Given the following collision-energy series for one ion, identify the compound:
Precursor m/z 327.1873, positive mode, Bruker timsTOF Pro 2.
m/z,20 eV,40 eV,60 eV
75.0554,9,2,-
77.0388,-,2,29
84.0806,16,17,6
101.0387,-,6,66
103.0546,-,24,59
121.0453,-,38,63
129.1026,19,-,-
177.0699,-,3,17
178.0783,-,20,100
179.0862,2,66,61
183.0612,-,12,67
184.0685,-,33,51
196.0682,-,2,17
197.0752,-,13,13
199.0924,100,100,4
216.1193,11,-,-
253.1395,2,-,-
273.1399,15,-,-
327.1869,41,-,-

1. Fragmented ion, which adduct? [M+H]+
2. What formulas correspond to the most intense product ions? 273.1399 C16H18FN2O+, 216.1193 C14H15FN+, 199.0924 C14H12F+, 197.0752 C14H10F+, 196.0682 C14H9F+, 177.0699 C14H9+, 129.1026 C6H13N2O+, 121.0453 C8H6F+
3. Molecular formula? C20H23FN2O
4. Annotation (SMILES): C1CC1CNCC(=O)NC(Cc1ccccc1)c1ccccc1F
